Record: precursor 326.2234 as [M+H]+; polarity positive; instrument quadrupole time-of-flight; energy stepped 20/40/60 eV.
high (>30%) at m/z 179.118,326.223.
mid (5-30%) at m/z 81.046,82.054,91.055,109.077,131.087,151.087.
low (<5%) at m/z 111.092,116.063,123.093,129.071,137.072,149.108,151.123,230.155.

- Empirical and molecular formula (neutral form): C20H27N3O
- Best-matching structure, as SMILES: CCn1ccnc1C1OCCCC1NC1CC(c2ccccc2)C1
